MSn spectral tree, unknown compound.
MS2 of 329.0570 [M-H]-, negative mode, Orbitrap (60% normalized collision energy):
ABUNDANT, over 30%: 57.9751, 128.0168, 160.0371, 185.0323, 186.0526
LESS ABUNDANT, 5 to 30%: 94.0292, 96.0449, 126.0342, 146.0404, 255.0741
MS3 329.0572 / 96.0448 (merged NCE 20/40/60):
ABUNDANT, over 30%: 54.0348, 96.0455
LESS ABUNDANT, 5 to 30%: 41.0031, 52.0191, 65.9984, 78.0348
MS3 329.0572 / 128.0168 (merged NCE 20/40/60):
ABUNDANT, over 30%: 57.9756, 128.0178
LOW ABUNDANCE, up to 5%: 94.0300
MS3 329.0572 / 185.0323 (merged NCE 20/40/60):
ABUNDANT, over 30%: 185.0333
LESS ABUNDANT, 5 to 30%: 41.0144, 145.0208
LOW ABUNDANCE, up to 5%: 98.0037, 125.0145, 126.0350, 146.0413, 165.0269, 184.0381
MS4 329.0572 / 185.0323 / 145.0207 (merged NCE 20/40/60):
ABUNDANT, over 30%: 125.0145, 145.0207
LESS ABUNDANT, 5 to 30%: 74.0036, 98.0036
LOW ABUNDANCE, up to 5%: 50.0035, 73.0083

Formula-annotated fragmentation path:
C14H12F3N2O2S-, minus C9H6F3NOS gives C5H6NO-
C14H12F3N2O2S-, minus C9H6F3NO gives C5H6NOS-
- What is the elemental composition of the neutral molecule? C14H13F3N2O2S
- Which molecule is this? 2-[(4,5-dimethyl-1,3-oxazol-2-yl)sulfanyl]-N-[3-(trifluoromethyl)phenyl]acetamide
- Compound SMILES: Cc1nc(SCC(=O)Nc2cccc(C(F)(F)F)c2)oc1C
